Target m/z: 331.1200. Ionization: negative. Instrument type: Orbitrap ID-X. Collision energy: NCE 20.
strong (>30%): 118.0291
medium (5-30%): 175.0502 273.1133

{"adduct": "[M-H]-", "formula": "C19H16N4O2", "groups": "amide; nitrile; benzene ring; indole", "smiles": "Cn1cc(C=NNC(=O)COc2ccccc2C#N)c2ccccc21", "name": "2-(2-cyanophenoxy)-N'-[(1-methyl-1H-indol-3-yl)methylene]acetohydrazide"}
